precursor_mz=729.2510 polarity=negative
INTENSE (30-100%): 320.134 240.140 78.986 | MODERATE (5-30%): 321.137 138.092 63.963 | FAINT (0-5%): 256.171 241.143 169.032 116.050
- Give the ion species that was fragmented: [2M-H]-
- Elemental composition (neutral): C18H23NO5S
- Precursor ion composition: C36H45N2O10S2-
- What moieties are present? carboxylic acid, amide, sulfone, benzene ring
- Structural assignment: CS(=O)(=O)Cc1ccccc1CNC(=O)C1(C(=O)O)CC2(CCC2)C1
- Instrument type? Bruker timsTOF Pro 2
- Collision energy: 60 eV
- CCS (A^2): 261.9
